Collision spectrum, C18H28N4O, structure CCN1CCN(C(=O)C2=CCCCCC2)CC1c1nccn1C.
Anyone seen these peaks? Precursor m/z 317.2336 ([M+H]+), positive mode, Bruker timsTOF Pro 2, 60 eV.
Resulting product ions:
95.087 100 C7H11+
83.062 25 C4H7N2+
93.071 17 C7H9+
123.081 16 C8H11O+
67.056 7 C5H7+
91.056 6 C7H7+
77.040 4 C6H5+
112.100 4 C6H12N2+
97.077 4 C5H9N2+
235.181 3 C14H23N2O+
113.108 2 C6H13N2+
80.064 2 C6H8+
163.124 2 C10H15N2+
CCS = 177.2
